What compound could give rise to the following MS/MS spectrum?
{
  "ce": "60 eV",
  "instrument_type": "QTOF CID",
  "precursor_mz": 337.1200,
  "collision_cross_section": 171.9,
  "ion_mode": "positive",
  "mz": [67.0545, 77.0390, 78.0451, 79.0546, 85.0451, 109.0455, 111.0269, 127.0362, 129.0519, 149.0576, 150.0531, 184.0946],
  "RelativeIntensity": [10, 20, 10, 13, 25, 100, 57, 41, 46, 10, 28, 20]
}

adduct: [M+H]+
formula: C14H19F3N2O2S
smiles: O=C(NCCc1cccs1)N1CCC(C(O)C(F)(F)F)CC1
